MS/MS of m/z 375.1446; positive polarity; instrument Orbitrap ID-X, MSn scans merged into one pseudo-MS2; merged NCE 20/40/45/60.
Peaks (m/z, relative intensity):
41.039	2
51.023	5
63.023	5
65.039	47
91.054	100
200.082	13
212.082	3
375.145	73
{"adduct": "[M+H]+", "candidate_formulas": "C13H28ClN2O6P (-0.1 ppm), C16H19ClN8O (+0.8 ppm), C21H18N4O3 (-1.5 ppm), C16H21F3N4OS (-4.0 ppm); 55 CHNOPSFCl formulas within 5 ppm", "formula": "C21H18N4O3", "fragments": "91.054 C7H7+", "smiles": "Cc1ccccc1-n1ncc2c(=O)n(CC(=O)OCc3ccccc3)cnc21"}
